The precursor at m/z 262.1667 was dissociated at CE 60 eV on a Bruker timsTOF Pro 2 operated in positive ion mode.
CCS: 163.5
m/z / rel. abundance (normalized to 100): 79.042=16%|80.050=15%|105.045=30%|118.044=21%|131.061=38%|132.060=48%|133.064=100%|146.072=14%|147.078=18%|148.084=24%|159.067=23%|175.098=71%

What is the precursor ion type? [M+H]+. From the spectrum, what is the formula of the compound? C13H19N5O. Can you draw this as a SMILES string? CCN(C)C(=O)C(C)Nc1ccnc2c1cnn2C.
